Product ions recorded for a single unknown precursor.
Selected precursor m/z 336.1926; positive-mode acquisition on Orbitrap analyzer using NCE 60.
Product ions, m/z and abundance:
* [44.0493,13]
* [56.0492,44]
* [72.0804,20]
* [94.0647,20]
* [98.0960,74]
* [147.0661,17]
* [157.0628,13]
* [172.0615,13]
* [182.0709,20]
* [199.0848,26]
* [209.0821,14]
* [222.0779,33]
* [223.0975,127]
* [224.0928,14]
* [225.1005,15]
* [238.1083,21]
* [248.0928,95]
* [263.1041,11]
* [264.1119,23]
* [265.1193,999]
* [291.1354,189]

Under [M+H]+, neutral M equals 336.1926 - 1.0073 = 335.1853 Da.
A 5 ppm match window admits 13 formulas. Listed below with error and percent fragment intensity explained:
C14H26FN3O5 -1.0 ppm, 95%
C10H22F5N7 -1.1 ppm, 93%
C18H21N7 -1.6 ppm, 98%
C20H24F3N -2.3 ppm, 77%
C15H30FN3S2 -3.6 ppm, 85%
Highest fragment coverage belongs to C18H21N7, which deviates by -1.6 ppm and has RDBE 12.
Fragment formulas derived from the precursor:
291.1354 C16H15N6+, loss of dimethylamine or ethylamine (C2H7N)
265.1193 C14H13N6+, loss of C4H9N
248.0928 C14H10N5+, loss of C4H12N2
222.0779 C12H8N5+, loss of C6H14N2
98.0960 C6H12N+, loss of C12H10N6
56.0492 C3H6N+, loss of C15H16N6
Likely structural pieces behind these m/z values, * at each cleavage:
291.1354 *CCN(CC*)c1nc(Nc2ccccc2)c2nccnc2n1
222.0779 *c1nc(Nc2ccccc2)c2nccnc2n1
98.0960 *CCN(CC)CC*
Compound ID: 2-(4-ethylpiperazin-1-yl)-N-phenylpteridin-4-amine; molecular formula C18H21N7; SMILES c1ccc(Nc2nc(N3CCN(CC)CC3)nc3nccnc23)cc1
Remember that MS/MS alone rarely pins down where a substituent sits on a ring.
